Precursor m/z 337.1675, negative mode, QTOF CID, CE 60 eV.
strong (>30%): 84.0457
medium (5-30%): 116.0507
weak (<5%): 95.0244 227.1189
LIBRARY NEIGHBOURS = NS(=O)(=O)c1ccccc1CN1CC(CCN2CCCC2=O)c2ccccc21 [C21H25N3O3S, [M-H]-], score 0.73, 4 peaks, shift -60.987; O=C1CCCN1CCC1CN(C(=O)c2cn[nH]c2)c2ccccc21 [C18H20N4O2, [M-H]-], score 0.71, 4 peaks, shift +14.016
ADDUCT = [M-H]-
CANDIDATE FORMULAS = C16H31FO2S2 (-0.5 ppm), C19H22N4O2 (+1.5 ppm), C14H23ClN8 (+4.0 ppm); 40 CHNOPSFCl formulas within 10 ppm
FORMULA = C19H22N4O2
FRAGMENTS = 116.0507 C8H6N-, 84.0457 C4H6NO-
SMILES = Cc1[nH]ncc1C(=O)N1CC(CCN2CCCC2=O)c2ccccc21
